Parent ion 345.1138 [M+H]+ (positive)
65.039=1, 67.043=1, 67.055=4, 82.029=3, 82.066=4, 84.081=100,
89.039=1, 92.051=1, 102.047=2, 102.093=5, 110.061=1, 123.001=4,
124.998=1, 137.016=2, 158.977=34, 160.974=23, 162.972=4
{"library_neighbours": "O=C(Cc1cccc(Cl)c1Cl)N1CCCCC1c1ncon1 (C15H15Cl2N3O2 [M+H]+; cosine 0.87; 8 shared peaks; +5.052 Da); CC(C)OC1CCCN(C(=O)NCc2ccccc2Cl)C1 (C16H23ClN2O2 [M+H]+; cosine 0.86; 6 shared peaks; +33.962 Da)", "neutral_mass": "344.1058", "formula": "C16H22Cl2N2O2", "groups": "alcohol, urea, benzene ring, piperidine, aryl chloride", "smiles": "CC(C)(CNC(=O)N1CCCC(O)C1)c1ccc(Cl)c(Cl)c1", "instrument": "Bruker timsTOF Pro 2", "collision_energy": "60 eV", "ccs": "171.6"}
